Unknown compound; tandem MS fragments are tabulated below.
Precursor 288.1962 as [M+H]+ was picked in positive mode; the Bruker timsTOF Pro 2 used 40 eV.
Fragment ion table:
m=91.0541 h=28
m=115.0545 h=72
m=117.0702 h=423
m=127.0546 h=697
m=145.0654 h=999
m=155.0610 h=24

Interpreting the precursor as [M+H]+ gives M = 288.1962 - 1.0073, i.e. 287.1889 Da.
Within 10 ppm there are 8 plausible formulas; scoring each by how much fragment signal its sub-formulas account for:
C11H25N7S -1.0 ppm, 1%
C18H25NO2 +1.4 ppm, 99%
C8H23F2N7O2 +2.8 ppm, 31%
C13H26ClN5 +4.4 ppm, 45%
Taking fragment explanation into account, C18H25NO2 ranks highest (+1.4 ppm; RDBE 7).
Fragment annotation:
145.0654 C10H9O+, loss of C8H17NO
127.0546 C10H7+, loss of C8H19NO2
117.0702 C9H9+, loss of C9H17NO2
115.0545 C9H7+, loss of C9H19NO2
Putative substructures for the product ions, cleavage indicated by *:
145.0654 *C(=O)C1CC1c1ccc(*)cc1
117.0702 *c1ccc(C(C)C)cc1
115.0545 *c1ccc(C2CC2*)cc1
Everything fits C(C)(C)c1ccc(C2CC2C(=O)NCC2CCOC2)cc1, a C18H25NO2 molecule.
